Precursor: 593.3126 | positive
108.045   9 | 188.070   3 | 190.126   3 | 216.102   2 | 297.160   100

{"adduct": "[2M+H]+", "formula": "C18H20N2O2", "precursor_ion": "C36H41N4O4+", "groups": "amide, benzene ring, pyrrolidine", "smiles": "Cc1[nH]ccc1C(=O)N1CCC2(CCc3ccccc3O2)C1", "name": "1'-(2-methyl-1H-pyrrole-3-carbonyl)-3,4-dihydrospiro[1-benzopyran-2,3'-pyrrolidine]", "instrument": "Bruker timsTOF Pro 2", "collision_energy": "20/40/60 eV combined", "ccs": "230.7"}
